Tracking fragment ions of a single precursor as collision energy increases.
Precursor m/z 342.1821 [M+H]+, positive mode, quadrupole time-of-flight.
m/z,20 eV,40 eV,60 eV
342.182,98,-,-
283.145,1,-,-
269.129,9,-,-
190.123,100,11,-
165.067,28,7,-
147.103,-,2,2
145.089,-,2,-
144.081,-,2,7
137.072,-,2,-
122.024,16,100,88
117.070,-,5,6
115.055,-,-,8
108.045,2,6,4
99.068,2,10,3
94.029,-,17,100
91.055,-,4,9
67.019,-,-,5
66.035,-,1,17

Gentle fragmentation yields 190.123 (C12H16NO+) as the main ion, while stronger fragmentation makes 94.029 (C5H4NO+) the main ion.
1. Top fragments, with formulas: 190.123 C12H16NO+; 165.067 C8H9N2O2+; 122.024 C6H4NO2+; 99.068 C5H9NO+; 94.029 C5H4NO+; 66.035 C4H4N+
2. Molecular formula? C19H23N3O3
3. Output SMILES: CN(CC1OCCN(C)C1c1ccccc1)C(=O)c1cc[nH]c(=O)c1
